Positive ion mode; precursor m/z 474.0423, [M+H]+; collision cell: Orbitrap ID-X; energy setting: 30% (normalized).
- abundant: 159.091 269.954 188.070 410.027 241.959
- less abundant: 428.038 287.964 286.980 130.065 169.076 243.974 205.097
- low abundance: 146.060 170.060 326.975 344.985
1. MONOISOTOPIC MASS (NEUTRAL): 473.0368
2. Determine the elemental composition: C22H17Cl2N3O3S
3. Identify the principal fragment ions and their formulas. 269.954 C11H6Cl2NOS+, 188.070 C11H10NO2+, 159.091 C10H11N2+
4. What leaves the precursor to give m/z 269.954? C11H12N2O2
5. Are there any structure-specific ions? 159.091 = tryptophan immonium, 130.065 = indolylmethyl (quinolinium)
6. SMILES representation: O=C(Cc1csc(-c2c(Cl)cccc2Cl)n1)NC(Cc1c[nH]c2ccccc12)C(=O)O
